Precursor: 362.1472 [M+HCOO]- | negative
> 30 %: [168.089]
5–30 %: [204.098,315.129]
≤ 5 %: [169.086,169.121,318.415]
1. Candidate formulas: C15H19N5O3 (+0.7 ppm), C15H27NO2S2 (+2.1 ppm), C10H22F3N5OS (-2.3 ppm), C12H20FN5O4 (-2.9 ppm), C14H23NO7 (+4.9 ppm); 32 CHNOPSFCl formulas within 10 ppm
2. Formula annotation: C15H19N5O3
3. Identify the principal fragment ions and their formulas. 168.089 C6H10N5O-
4. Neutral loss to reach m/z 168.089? C10H10O4
5. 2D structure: CC(NC(=O)NCCc1ccc2c(c1)OCO2)c1nncn1C
6. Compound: 3-[2-(1,3-dioxaindan-5-yl)ethyl]-1-[1-(4-methyl-4H-1,2,4-triazol-3-yl)ethyl]urea
7. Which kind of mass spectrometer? Bruker timsTOF Pro 2
8. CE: 20 eV
9. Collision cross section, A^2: 186.1
